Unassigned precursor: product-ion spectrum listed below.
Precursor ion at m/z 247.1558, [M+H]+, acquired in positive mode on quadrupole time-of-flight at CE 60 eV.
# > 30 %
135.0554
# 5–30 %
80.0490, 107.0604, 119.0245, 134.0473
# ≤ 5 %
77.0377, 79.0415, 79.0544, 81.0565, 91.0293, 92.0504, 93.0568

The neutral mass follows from [M+H]+ as 247.1558 - 1.0073 = 246.1485 Da.
10 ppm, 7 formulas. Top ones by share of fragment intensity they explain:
C13H18N4O +1.9 ppm, 100%
C10H19FN4O2 -2.8 ppm, 15%
C11H23N2O2P -4.8 ppm, 13%
C8H18F4N4 +7.2 ppm, 5%
The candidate C13H18N4O wins on explained fragment intensity; error +1.9 ppm, RDBE 7.
Key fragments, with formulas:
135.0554 C7H7N2O+, loss of C6H12N2
134.0473 C7H6N2O+, loss of C6H13N2
119.0245 C6H3N2O+, loss of C7H16N2
107.0604 C6H7N2+, loss of C7H12N2O
92.0504 C6H6N+, loss of C7H13N3O
91.0293 C5H3N2+, loss of C8H16N2O
80.0490 C5H6N+, loss of C8H13N3O
Candidate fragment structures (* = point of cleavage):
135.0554 *C(=O)Nc1ccnc(C)c1
134.0473 *C(=O)Nc1ccnc(C)c1
119.0245 *C(=O)Nc1ccnc(*)c1
107.0604 *Nc1ccnc(C)c1
Here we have N-(2-methylpyridin-4-yl)-2,5-diazabicyclo[2.2.2]octane-2-carboxamide, C13H18N4O, whose SMILES is Cc1cc(NC(=O)N2CC3CCC2CN3)ccn1.
